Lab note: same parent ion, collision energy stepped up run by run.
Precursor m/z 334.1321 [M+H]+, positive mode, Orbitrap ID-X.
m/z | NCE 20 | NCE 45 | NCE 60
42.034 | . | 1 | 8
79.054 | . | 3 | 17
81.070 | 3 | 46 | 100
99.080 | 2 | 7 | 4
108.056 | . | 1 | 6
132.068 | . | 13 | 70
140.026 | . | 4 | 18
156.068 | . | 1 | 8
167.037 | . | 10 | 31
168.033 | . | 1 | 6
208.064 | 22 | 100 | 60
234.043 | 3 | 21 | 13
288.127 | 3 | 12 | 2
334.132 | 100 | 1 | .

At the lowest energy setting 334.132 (C17H21ClN3O2+) is the base peak; at the highest, 81.070 (C6H9+) is.
FORMULA	C17H20ClN3O2
SMILES	Cc1cc(NC(=O)C2CCC(C)(C)O2)n(-c2ccc(Cl)cc2)n1
